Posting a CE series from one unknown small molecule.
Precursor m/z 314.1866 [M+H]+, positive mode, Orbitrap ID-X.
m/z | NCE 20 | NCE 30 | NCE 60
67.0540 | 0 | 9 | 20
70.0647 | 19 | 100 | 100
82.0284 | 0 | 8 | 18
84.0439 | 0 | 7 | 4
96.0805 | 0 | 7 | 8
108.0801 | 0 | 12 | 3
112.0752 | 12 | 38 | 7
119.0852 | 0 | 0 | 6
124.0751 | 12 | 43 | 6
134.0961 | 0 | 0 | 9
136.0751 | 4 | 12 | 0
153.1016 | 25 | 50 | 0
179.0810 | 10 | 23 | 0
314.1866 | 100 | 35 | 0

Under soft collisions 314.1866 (C18H24N3O2+) leads; under hard collisions 70.0647 (C4H8N+) leads.
What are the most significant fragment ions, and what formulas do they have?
179.0810 C9H11N2O2+; 153.1016 C8H13N2O+; 136.0751 C8H10NO+; 124.0751 C7H10NO+; 112.0752 C6H10NO+; 108.0801 C7H10N+; 82.0284 C4H4NO+; 70.0647 C4H8N+
Assigned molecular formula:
C18H23N3O2
SMILES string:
Cc1cc(C)c(NC(=O)N2CCCC2c2cc(C)no2)c(C)c1
